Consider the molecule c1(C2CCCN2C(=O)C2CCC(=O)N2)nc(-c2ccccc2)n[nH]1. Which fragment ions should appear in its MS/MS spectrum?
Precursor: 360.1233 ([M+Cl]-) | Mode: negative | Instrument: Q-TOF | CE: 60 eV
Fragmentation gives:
78.0356 (12), 109.0420 (22), 127.0498 (14), 170.0712 (21), 183.0805 (23), 184.0794 (17), 184.0882 (100), 196.0914 (22)
CCS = 190.3
